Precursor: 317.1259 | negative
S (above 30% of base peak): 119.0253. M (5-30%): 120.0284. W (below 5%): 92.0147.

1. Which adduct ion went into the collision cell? [M-H]-
2. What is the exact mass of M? 318.1328
3. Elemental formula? C15H18N4O4
4. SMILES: N#Cc1ccc(OC2CCN(C(=O)NCCCC(=O)O)C2)nc1
5. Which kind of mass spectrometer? Bruker timsTOF Pro 2
6. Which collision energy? 40 eV
7. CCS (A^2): 171.9
